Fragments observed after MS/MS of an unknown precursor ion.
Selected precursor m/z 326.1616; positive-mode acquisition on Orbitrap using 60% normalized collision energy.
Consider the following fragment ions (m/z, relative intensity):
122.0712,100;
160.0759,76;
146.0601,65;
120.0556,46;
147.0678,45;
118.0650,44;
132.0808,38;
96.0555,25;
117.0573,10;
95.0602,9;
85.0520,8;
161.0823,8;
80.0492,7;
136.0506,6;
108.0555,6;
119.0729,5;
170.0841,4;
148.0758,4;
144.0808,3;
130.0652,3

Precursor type [M+H]+; M(neutral) = 326.1616 - 1.0073 = 325.1543 Da.
Candidates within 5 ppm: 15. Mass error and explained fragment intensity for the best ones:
C17H19N5O2 +1.4 ppm, 100%
C14H20FN5O3 -2.1 ppm, 100%
C15H24N3O3P -3.7 ppm, 98%
Result: C17H19N5O2 (+1.4 ppm, RDBE 11). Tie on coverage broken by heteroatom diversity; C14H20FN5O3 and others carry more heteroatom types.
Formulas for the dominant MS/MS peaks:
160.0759 C10H10NO+, loss of C7H10N4O
147.0678 C9H9NO+, loss of C8H11N4O
146.0601 C9H8NO+, loss of C8H12N4O
132.0808 C9H10N+, loss of C8H10N4O2
122.0712 C6H8N3+, loss of C11H12N2O2
120.0556 C6H6N3+, loss of C11H14N2O2
118.0650 C8H8N+, loss of C9H12N4O2
Compound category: Organoheterocyclic compounds > Indoles and derivatives > N-alkylindoles
Everything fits 2-[(1-methyl-1H-indol-4-yl)oxy]-N-[2-(2-pyrimidinylamino)ethyl]acetamide, C17H19N5O2, SMILES c1ccc2c(ccn2C)c1OCC(=O)NCCNc1ncccn1.
